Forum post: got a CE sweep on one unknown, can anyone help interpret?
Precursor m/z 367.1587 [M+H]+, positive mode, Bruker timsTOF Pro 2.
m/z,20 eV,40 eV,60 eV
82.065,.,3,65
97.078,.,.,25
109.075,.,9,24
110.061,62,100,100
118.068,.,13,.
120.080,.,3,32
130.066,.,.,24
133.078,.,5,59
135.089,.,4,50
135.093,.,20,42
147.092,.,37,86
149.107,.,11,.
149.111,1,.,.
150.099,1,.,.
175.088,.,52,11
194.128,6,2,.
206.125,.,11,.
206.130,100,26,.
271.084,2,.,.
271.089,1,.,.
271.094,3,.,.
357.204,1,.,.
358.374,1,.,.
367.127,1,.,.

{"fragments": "149.107 C9H13N2+, 97.078 C5H9N2+", "formula": "C17H20F2N4O3", "smiles": "Cc1c(C2C(CNC(=O)c3ccc(C(F)F)o3)CC(=O)N2C)cnn1C"}
